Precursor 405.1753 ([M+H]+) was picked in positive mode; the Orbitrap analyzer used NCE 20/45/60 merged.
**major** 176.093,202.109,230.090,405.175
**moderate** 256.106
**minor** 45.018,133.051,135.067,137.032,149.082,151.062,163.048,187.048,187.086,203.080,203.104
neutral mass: 404.1685
formula: C18H19F3N8
smiles: Cn1cnc2c(N3CCN(c4cc(C(F)(F)F)nc(C5CC5)n4)CC3)ncnc21
